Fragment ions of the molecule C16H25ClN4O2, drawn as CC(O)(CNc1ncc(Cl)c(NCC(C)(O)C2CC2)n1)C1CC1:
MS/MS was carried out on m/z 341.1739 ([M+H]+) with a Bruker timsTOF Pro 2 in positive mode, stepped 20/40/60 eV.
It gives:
77.0391 , 42 [C6H5+]; 79.0549 , 102 [C6H7+]; 81.0705 , 103 [C6H9+]; 128.0015 , 41 [C4H3ClN3+]; 145.0281 , 86; 157.0281 , 73; 169.0283 , 79; 183.0440 , 48; 195.0443 , 76; 196.0536 , 42; 208.0628 , 62 [C10H11ClN3+]; 209.0601 , 56; 225.0905 , 113 [C10H14ClN4+]; 237.0909 , 64; 249.0907 , 63 [C12H14ClN4+]; 305.1533 , 609 [C16H22ClN4+]; 323.1644 , 999 [C16H24ClN4O+]; 341.1747 , 142 [C16H26ClN4O2+]
Ion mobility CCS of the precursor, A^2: 187.2
